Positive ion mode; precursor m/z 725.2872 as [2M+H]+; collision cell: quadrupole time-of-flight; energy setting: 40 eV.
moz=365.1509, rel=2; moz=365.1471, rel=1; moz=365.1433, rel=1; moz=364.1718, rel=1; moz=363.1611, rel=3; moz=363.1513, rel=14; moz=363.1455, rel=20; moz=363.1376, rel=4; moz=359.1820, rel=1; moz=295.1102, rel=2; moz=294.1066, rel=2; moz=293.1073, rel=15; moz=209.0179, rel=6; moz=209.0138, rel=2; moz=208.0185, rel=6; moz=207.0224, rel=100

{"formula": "C17H22N4O3S", "precursor_ion": "C34H45N8O6S2+", "fragments": "208.0185 C8H6N3O2S+, 207.0224 C9H7N2O2S+", "smiles": "Cc1c(C(=O)N2CCN(C(=O)C(C)C)CC2)sc2ncn(C)c(=O)c12", "name": "3,5-dimethyl-6-[4-(2-methylpropanoyl)piperazine-1-carbonyl]-3H,4H-thieno[2,3-d]pyrimidin-4-one"}
